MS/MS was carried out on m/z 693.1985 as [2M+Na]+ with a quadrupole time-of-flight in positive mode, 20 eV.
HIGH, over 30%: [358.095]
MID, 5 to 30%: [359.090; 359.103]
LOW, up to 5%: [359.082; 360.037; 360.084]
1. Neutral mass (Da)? 335.1052
2. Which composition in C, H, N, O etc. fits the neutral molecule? C14H17N5O3S
3. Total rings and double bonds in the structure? 9
